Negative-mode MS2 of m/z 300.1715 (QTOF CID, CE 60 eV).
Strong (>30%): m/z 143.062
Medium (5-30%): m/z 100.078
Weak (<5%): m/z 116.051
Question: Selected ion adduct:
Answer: [M-H]-
Question: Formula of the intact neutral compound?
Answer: C17H23N3O2
Question: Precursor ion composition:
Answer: C17H22N3O2-
Question: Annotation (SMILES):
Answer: O=C(NCCNc1nc2ccccc2cc1CO)C(C)(C)C
Question: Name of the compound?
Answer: N-(2-{[3-(hydroxymethyl)quinolin-2-yl]amino}ethyl)-2,2-dimethylpropanamide
